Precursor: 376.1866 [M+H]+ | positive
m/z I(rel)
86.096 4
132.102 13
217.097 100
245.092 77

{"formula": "C19H25N3O5", "fragments": "245.092 C13H13N2O3+, 217.097 C12H13N2O2+, 132.102 C6H14NO2+, 86.096 C5H12N+", "smiles": "CC(C)CC(NC(=O)C(C(C)C)n1c(=O)[nH]c2ccccc2c1=O)C(=O)O", "name": "EiM07-17670", "instrument": "Orbitrap ID-X", "collision_energy": "20% (normalized)"}
